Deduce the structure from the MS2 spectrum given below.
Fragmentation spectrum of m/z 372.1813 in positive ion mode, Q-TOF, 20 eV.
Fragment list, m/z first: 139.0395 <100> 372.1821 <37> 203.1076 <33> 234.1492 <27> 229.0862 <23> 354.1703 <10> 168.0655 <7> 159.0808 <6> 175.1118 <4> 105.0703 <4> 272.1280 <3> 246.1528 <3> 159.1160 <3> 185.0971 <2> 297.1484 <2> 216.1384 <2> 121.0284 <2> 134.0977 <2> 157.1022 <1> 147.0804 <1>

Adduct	[M+H]+
Neutral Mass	371.1733
Precursor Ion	C21H26NO5+
Fragments	354.1703 C21H24NO4+; 234.1492 C14H20NO2+; 203.1076 C13H15O2+; 175.1118 C12H15O+; 168.0655 C8H10NO3+; 159.0808 C11H11O+; 139.0395 C7H7O3+; 105.0703 C8H9+
Neutral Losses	H2O (water) to 354.1703
Formula	C21H25NO5
Rdbe	10
Groups	carboxylic acid; amide; benzene ring; furan
Name	2-methyl-5-({N-methyl-1-[2-(4-methylphenyl)oxan-3-yl]formamido}methyl)furan-3-carboxylic acid
Smiles	Cc1ccc(C2OCCCC2C(=O)N(C)Cc2cc(C(=O)O)c(C)o2)cc1
